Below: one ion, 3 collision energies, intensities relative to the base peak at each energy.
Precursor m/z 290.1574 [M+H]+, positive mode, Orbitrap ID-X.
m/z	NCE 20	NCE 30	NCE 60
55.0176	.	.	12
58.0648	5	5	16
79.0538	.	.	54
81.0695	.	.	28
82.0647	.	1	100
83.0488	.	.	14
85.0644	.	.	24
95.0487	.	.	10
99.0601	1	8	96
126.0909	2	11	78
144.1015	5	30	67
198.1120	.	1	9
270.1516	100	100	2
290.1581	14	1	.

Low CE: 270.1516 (C14H21FNO3+) most intense. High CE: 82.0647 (C5H8N+) most intense.
1. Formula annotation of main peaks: 270.1516 C14H21FNO3+; 144.1015 C7H14NO2+; 126.0909 C7H12NO+; 99.0601 C6H8F+; 85.0644 C5H9O+; 83.0488 C5H7O+; 82.0647 C5H8N+; 81.0695 C6H9+
2. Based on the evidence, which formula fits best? C14H21F2NO3
3. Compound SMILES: O=C(O)CC1CCN(C(=O)C2CCC(F)(F)CC2)CC1
